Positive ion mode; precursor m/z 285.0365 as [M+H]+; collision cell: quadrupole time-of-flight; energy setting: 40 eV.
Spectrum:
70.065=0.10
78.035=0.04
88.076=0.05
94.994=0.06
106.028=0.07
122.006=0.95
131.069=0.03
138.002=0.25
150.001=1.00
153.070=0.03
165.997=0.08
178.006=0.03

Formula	C11H12N2O3S2
Smiles	CC1(NS(=O)(=O)c2ccc3[nH]c(=O)sc3c2)CC1
